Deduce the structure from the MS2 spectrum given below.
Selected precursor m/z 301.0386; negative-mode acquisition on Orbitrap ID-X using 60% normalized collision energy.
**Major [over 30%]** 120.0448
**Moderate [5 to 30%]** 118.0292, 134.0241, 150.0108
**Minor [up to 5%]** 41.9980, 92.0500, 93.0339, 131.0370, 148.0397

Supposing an [M-H]- ion, M works out to 301.0386 + 1.0073 = 302.0459 Da.
5 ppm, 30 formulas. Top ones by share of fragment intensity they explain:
C15H11ClN2O3 +0.2 ppm, 100%
C14H11N2O4P +0.8 ppm, 100%
C10H8F2N4O5 -1.3 ppm, 100%
C13H7FN4O4 +2.5 ppm, 100%
C13H10N4O3S -4.9 ppm, 100%
Fragment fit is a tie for C15H11ClN2O3 and C14H11N2O4P. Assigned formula C15H11ClN2O3 (+0.2 ppm, RDBE 11).
Given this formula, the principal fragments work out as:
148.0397 C8H6NO2-, loss of C7H4ClNO
134.0241 C7H4NO2-, loss of C8H6ClNO
120.0448 C7H6NO-, loss of C8H4ClNO2
118.0292 C7H4NO-, loss of C8H6ClNO2
Which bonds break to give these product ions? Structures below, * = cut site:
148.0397 *Cn1c(=O)oc2ccccc21
134.0241 *n1c(=O)oc2ccccc21
120.0448 *C(=O)Nc1ccc(*)cc1
118.0292 *C(=O)Nc1ccc(*)cc1
Solution: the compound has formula C15H11ClN2O3 and SMILES O=C(Cn1c(=O)oc2ccccc21)Nc1ccc(Cl)cc1.
